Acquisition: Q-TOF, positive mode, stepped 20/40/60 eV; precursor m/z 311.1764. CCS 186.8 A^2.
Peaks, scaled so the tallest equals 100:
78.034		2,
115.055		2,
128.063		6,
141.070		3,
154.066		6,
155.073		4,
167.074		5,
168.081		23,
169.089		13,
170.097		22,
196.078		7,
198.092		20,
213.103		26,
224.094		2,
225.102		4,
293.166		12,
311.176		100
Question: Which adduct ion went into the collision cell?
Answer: [M+H]+
Question: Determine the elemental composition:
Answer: C19H22N2O2
Question: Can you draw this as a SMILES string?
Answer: c1c(C(=O)NC2CCCCC2O)cncc1-c1cccc(C)c1
